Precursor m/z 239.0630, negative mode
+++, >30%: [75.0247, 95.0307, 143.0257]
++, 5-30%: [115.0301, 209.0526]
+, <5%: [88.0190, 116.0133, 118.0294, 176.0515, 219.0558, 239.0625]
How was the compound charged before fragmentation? [M-H]-. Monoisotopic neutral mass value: 240.0699. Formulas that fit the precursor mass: C14H9FN2O (+1.6 ppm), C7H17N2O3PS (+2.2 ppm), C9H9F5N2 (+7.0 ppm), C9H12N4O2S (+9.1 ppm); 18 CHNOPSFCl formulas within 10 ppm. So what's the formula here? C14H9FN2O. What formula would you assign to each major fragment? 219.0558 C14H7N2O-, 143.0257 C8H3N2O-, 118.0294 C7H4NO-, 115.0301 C7H3N2-, 95.0307 C6H4F-. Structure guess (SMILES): c1ccc(C(=O)Nc2cccc(C#N)c2)cc1F. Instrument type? Bruker timsTOF Pro 2. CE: 40 eV. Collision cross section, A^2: 150.8.
